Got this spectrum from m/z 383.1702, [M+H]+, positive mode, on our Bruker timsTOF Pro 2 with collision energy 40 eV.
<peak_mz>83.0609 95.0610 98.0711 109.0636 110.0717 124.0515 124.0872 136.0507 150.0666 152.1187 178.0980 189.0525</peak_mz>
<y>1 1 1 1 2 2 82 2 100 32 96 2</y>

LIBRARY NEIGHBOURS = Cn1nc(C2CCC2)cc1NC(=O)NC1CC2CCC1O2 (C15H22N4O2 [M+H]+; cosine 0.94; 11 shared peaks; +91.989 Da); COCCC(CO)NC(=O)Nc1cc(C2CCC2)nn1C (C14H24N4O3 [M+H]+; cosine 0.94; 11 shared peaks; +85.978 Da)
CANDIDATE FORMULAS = C18H21F3N4O2 (+3.3 ppm), C15H25ClF6N2 (+4.9 ppm), C18H27FN4S2 (-8.4 ppm); 95 CHNOPSFCl formulas within 10 ppm
FORMULA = C18H21F3N4O2
FRAGMENTS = 178.0980 C9H12N3O+; 152.1187 C8H14N3+; 150.0666 C7H8N3O+; 124.0872 C6H10N3+
SMILES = COc1ccc(C(NC(=O)Nc2cc(C3CCC3)nn2C)C(F)F)cc1F
NAME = 3-(3-cyclobutyl-1-methyl-1H-pyrazol-5-yl)-1-[2,2-difluoro-1-(3-fluoro-4-methoxyphenyl)ethyl]urea
